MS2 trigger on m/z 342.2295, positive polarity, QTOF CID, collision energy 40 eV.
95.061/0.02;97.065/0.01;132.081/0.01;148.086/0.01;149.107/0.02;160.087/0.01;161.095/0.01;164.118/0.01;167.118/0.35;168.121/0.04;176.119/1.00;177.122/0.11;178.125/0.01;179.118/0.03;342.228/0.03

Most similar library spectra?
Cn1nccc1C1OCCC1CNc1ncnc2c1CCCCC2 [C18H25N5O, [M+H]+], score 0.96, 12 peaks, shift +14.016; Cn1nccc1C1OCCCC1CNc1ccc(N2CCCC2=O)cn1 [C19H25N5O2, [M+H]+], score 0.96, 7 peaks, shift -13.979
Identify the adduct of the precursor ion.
[M+H]+
Which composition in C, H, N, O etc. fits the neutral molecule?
C19H27N5O
Annotated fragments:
179.118 C10H15N2O+, 176.119 C10H14N3+, 167.118 C9H15N2O+
Identify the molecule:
N-{[(2R,3S)-2-(1-methyl-1H-pyrazol-5-yl)oxan-3-yl]methyl}-5H,6H,7H,8H,9H-cyclohepta[d]pyrimidin-4-amine
Proposed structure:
C1CCC(CNc2ncnc3c2CCCCC3)C(c2ccnn2C)O1
